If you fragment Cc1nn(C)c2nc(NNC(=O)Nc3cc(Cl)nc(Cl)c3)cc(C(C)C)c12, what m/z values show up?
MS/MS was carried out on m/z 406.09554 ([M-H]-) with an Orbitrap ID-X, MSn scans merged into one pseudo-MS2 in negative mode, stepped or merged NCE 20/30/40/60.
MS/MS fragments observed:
{"peak_mz": [41.99830,89.01431,144.04407,159.06747,160.96765,218.14050,244.11952,406.09459],
 "rel_int": [22.0,35.1,3.5,7.2,42.2,83.7,100.0,5.6]}
